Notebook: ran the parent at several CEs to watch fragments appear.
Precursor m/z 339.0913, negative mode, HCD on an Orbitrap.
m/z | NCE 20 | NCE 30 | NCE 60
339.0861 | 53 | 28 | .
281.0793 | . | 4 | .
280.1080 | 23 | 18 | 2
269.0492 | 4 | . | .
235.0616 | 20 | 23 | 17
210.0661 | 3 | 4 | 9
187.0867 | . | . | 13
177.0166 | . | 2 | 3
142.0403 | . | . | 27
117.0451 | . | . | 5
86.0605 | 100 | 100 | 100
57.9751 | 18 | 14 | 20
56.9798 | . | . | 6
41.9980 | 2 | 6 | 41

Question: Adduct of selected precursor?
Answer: [M-H]-
Question: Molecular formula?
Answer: C17H16N4O2S
Question: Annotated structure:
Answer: CCCC(=O)NC(=S)Nc1cccc(-c2nc3ncccc3o2)c1
